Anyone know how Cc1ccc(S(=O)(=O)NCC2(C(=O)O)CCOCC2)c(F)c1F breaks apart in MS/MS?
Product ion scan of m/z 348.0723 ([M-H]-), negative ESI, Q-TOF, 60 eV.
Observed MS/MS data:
strong, >30%: 77.9653 [NO2S-]
medium, 5-30%: 142.0472	127.0362 [C7H5F2-]	206.0093 [C7H6F2NO2S-]	107.0303 [C7H4F-]	186.0030 [C7H5FNO2S-]	102.0349 [C7H4N-]
weak, <5%: 165.9960	122.0409	118.0292	143.0304	121.0326
Collision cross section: 174.3
